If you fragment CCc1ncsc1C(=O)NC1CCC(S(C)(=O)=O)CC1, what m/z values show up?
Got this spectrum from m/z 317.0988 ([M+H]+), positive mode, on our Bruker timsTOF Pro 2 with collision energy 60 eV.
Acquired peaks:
    85.0112 | 20 = C4H5S+
    87.0273 | 12 = C4H7S+
    99.0143 | 62 = C4H5NS+
    112.0224 | 44 = C5H6NS+
    114.0378 | 100 = C5H8NS+
    126.0381 | 16 = C6H8NS+
    140.0171 | 41 = C6H6NOS+
    154.0693 | 15
Ion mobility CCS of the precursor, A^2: 172.3
